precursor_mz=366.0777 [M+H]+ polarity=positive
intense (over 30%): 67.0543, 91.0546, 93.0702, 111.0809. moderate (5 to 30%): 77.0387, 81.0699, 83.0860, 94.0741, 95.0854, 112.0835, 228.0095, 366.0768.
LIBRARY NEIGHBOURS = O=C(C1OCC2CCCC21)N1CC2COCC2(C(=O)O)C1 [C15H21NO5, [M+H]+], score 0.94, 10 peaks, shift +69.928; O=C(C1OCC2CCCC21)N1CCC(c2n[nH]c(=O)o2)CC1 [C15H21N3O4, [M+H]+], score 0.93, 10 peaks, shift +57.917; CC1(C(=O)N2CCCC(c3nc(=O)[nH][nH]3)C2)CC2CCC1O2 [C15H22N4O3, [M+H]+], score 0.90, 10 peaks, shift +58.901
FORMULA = C17H17Cl2N3O2
FRAGMENTS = 111.0809 C7H11O+; 93.0702 C7H9+; 67.0543 C5H7+
DIAGNOSTIC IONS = 77.0387 = phenyl
RDBE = 10
SMILES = CC1(C(=O)Nc2cnn(-c3ccc(Cl)cc3Cl)c2)CC2CCC1O2
NAME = N-[1-(2,4-dichlorophenyl)-1H-pyrazol-4-yl]-2-methyl-7-oxabicyclo[2.2.1]heptane-2-carboxamide
INSTRUMENT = Bruker timsTOF Pro 2
COLLISION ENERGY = 40 eV
CCS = 191.2
